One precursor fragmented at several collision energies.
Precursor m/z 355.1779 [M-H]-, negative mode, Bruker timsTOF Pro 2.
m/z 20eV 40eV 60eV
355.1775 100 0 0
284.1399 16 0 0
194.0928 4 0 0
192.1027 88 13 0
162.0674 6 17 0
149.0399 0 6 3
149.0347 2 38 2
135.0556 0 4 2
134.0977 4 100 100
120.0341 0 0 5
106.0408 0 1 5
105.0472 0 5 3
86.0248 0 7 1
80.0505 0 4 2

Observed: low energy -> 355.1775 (C19H23N4O3-) base peak; high energy -> 134.0977 (C9H12N-) base peak.
FRAGMENTS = 284.1399 C16H18N3O2-; 192.1027 C11H14NO2-; 162.0674 C8H8N3O-; 149.0347 C7H5N2O2-; 134.0977 C9H12N-
FORMULA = C19H24N4O3
SMILES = CCc1cc(NC(=O)C2OCC(=O)N(C)C2c2cnn(C)c2)ccc1C
